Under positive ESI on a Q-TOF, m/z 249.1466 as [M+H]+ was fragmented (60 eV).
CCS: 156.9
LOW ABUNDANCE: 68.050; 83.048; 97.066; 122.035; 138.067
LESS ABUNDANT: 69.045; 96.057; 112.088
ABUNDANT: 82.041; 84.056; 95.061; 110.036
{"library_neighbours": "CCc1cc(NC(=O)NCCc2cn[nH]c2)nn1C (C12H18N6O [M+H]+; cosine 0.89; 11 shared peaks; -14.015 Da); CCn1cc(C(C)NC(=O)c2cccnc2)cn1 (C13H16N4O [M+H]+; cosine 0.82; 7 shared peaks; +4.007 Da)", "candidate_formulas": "C11H16N6O (+3.1 ppm), C10H21ClN4O (-4.3 ppm), C11H24N2S2 (+5.0 ppm), C15H20O3 (-7.7 ppm); 11 CHNOPSFCl formulas within 10 ppm", "formula": "C11H16N6O", "groups": "urea, pyrazole", "smiles": "CCn1ccc(NC(=O)NCCc2cn[nH]c2)n1"}
